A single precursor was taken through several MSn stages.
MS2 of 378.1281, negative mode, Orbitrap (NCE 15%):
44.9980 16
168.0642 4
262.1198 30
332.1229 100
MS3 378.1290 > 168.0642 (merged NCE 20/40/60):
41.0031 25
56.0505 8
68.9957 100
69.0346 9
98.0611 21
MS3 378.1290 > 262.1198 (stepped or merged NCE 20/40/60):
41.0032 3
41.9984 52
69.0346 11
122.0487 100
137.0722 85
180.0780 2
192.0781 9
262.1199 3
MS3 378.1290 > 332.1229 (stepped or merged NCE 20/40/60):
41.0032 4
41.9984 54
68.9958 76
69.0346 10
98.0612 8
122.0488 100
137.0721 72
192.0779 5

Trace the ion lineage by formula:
C15H19F3N3O5- -(C9H10N2O4)-> C6H9F3NO-
C15H19F3N3O5- -(C2H3F3O2)-> C13H16N3O3-
C15H19F3N3O5- -(CH2O2)-> C14H17F3N3O3-
Question: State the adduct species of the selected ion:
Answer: [M+HCOO]-
Question: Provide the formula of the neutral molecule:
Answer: C14H18F3N3O3
Question: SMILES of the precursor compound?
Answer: FC(F)(F)C1(O)CCN(C(=O)Nc2cc(C)cnc2OC)CC1
